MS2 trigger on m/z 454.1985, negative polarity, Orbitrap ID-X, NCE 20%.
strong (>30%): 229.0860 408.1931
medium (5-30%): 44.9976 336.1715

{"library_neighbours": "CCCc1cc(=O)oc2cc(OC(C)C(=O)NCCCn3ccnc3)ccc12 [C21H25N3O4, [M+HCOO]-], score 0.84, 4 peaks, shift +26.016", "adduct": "[M+HCOO]-", "formula": "C23H27N3O4", "fragments": "408.1931 C23H26N3O4-, 336.1715 C20H22N3O2-, 229.0860 C14H13O3-", "smiles": "Cc1c(OC(C)C(=O)NCCCn2ccnc2)ccc2c3c(c(=O)oc12)CCCC3"}
